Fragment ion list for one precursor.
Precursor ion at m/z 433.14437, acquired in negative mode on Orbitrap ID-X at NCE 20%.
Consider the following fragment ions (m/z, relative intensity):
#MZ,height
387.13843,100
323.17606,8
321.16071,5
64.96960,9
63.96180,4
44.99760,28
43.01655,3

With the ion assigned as [M+HCOO]-, the free molecule has mass 433.14437 - 44.9982 = 388.1462.
61 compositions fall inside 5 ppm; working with C20H24N2O4S (+1.3 ppm; RDBE 10).
MS2 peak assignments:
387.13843 C20H23N2O4S-, loss of formic acid from the adduct (CH2O2)
323.17606 C20H23N2O2-, loss of CH2O4S
321.16071 C20H21N2O2-, loss of CH4O4S
64.96960 HO2S-, loss of C21H24N2O4
63.96180 O2S-, loss of C21H25N2O4
Likely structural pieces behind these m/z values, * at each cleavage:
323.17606 *CCCCN(*)c1ccc(NC(=O)CCc2ccc(OC)cc2)cc1
321.16071 *CCCCN(*)c1ccc(NC(=O)CCc2ccc(OC)cc2)cc1
Structure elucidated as COc1ccc(CCC(=O)Nc2ccc(N3CCCCS3(=O)=O)cc2)cc1; its formula is C20H24N2O4S.
